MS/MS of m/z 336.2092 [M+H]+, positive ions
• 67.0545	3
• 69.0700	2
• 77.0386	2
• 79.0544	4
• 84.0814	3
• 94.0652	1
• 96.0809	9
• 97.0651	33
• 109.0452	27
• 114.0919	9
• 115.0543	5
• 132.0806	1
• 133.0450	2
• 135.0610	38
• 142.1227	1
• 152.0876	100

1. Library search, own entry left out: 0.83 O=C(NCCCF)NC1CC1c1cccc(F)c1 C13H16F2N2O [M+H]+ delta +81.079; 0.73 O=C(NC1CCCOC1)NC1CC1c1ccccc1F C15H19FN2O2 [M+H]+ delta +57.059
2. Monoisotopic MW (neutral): 335.2009
3. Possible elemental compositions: C15H27F2N3O3 (-0.4 ppm), C16H31FNO3P (-1.9 ppm), C18H26FN3O2 (+3.0 ppm), C21H25N3O (+6.4 ppm); 21 CHNOPSFCl formulas within 10 ppm
4. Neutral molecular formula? C18H26FN3O2
5. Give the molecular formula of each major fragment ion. 152.0876 C9H11FN+; 135.0610 C9H8F+; 114.0919 C6H12NO+; 109.0452 C7H6F+; 97.0651 C6H9O+
6. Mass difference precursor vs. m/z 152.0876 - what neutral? C9H16N2O2
7. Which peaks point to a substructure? 109.0452 = fluorobenzyl
8. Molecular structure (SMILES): CN(C)C1(CNC(=O)NC2CC2c2cccc(F)c2)CCOCC1
9. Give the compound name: 1-{[4-(dimethylamino)oxan-4-yl]methyl}-3-[2-(3-fluorophenyl)cyclopropyl]urea
10. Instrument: Bruker timsTOF Pro 2
11. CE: 40 eV
12. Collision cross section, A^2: 179.3
